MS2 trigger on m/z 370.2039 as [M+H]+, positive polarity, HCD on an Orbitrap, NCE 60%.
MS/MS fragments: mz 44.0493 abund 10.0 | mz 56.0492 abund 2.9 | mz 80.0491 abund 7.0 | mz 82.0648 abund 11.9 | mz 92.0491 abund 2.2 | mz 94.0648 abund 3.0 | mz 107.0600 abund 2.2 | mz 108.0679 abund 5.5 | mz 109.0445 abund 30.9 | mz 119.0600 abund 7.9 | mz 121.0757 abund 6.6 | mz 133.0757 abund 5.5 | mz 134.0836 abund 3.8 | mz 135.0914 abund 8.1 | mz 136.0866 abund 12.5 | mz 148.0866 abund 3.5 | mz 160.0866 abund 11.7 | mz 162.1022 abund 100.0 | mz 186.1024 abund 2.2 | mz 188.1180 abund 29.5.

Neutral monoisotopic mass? 369.1965
Precursor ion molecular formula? C20H25FN5O+
Major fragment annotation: 188.1180 C11H14N3+; 162.1022 C9H12N3+; 136.0866 C7H10N3+; 109.0445 C7H6F+; 82.0648 C5H8N+
The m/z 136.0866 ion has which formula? C7H10N3+
The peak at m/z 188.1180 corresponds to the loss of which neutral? C9H11FN2O
Which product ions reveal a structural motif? 109.0445 = fluorobenzyl
Which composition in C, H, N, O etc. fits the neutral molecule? C20H24FN5O
Degree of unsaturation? 11
What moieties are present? amide, tertiary amine, aniline nitrogen, benzene ring, piperazine, aryl fluoride
Give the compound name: 2-[4-(6-cyclopropylpyridazin-3-yl)piperazin-1-yl]-N-[(4-fluorophenyl)methyl]acetamide
Annotated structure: O=C(CN1CCN(c2ccc(C3CC3)nn2)CC1)NCc1ccc(F)cc1
